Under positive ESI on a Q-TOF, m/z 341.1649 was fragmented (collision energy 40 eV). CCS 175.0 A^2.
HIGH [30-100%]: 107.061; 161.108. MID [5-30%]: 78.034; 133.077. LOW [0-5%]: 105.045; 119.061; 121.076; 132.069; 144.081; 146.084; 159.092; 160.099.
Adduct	[M+H]+
Candidate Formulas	C15H30ClO4P (+1.8 ppm), C15H24N4O3S (+2.1 ppm), C14H26ClFN2O4 (+3.3 ppm), C17H25ClN2O3 (+6.6 ppm); 47 CHNOPSFCl formulas within 10 ppm
Formula	C15H24N4O3S
Smiles	O=S(=O)(N1CCOCC1)N(C)C1CCN(c2ccccn2)CC1
